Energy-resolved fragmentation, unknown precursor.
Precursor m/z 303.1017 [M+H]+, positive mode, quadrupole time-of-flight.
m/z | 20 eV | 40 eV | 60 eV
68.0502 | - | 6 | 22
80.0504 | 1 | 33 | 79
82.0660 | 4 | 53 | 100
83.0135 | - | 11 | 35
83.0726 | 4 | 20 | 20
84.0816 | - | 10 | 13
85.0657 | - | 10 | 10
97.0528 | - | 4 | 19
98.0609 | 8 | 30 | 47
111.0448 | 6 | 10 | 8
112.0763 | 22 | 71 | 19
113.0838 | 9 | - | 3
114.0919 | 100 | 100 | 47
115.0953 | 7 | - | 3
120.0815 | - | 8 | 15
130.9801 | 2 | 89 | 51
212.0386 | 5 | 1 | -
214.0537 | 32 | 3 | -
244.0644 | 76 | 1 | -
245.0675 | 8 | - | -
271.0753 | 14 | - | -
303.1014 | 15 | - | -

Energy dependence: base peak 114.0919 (C6H12NO+) at low CE -> 82.0660 (C5H8N+) at high CE.
Which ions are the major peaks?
271.0753 C11H15N2O4S+, 244.0644 C10H14NO4S+, 214.0537 C9H12NO3S+, 130.9801 C4H3O3S+, 114.0919 C6H12NO+, 112.0763 C6H10NO+, 111.0448 C6H7O2+, 98.0609 C5H8NO+
Candidate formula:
C12H18N2O5S
Structural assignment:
CNC(=O)C1(COC)CCCN1S(=O)(=O)c1ccoc1
